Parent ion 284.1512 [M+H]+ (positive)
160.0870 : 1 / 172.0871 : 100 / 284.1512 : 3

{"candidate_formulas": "C12H26FNOS2 (-0.2 ppm), C12H18FN5O2 (-1.9 ppm), C15H17N5O (+2.2 ppm), C14H22ClN3O (-4.3 ppm); 8 CHNOPSFCl formulas within 5 ppm", "formula": "C15H17N5O", "fragments": "172.0871 C10H10N3+", "smiles": "n1oc(CNc2ccccc2-n2cccn2)nc1C(C)C", "instrument": "Orbitrap ID-X", "collision_energy": "20% (normalized)"}
